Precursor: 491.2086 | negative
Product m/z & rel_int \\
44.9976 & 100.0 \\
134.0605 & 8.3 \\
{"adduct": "[M+HCOO]-", "formula": "C21H30N6O3S", "smiles": "CC(C)n1cnc(S(=O)(=O)N2CCCC(C(=O)N3CCN(c4ccccn4)CC3)C2)c1", "name": "1-(1-{[1-(PROPAN-2-YL)-1H-IMIDAZOL-4-YL]SULFONYL}PIPERIDINE-3-CARBONYL)-4-(PYRIDIN-2-YL)PIPERAZINE", "instrument": "Orbitrap ID-X", "collision_energy": "NCE 60"}
